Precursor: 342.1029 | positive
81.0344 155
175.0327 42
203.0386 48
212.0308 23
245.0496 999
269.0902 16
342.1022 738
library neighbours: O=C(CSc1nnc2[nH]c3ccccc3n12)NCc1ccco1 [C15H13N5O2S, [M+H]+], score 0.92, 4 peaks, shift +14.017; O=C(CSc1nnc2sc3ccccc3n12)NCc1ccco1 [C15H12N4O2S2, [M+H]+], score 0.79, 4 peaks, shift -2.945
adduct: [M+H]+
formula: C16H15N5O2S
fragments: 245.0496 C11H9N4OS+, 203.0386 C9H7N4S+, 81.0344 C5H5O+
smiles: Cn1c2ccccc2n2c(SCC(=O)NCc3ccco3)nnc12
instrument: Bruker timsTOF Pro 2
collision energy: 20 eV
ccs: 181.6
